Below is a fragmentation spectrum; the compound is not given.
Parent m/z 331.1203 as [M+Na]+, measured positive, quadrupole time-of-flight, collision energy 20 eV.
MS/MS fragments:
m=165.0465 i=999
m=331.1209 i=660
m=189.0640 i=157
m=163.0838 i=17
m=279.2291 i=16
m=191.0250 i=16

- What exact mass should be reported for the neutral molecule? 308.1307
- Fragment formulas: 189.0640 C8H10N2NaO2+; 165.0465 C6H10N2NaS+
- m/z 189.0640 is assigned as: C8H10N2NaO2+
- What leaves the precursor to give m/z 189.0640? C6H10N2S
- Molecular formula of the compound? C14H20N4O2S
- In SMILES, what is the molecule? c1csc(C(CC)NC(=O)Nc2cc(C(C)(C)C)on2)n1
